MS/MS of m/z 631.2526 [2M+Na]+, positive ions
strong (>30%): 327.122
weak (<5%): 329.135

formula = C18H16N4O
fragments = 327.122 C18H16N4NaO+
rdbe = 13
instrument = Bruker timsTOF Pro 2
collision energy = stepped 20/40/60 eV
ccs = 260.6
